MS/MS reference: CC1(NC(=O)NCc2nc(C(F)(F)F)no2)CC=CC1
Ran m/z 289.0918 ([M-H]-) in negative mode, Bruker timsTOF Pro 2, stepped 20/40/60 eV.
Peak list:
# Ion m/z,Abundance %
68.9967,2
71.0260,14
96.0204,18
111.0177,24
126.0108,4
146.0172,46
151.0862,3
166.0234,100
171.9973,34
192.0026,84
246.0865,11
289.0927,41
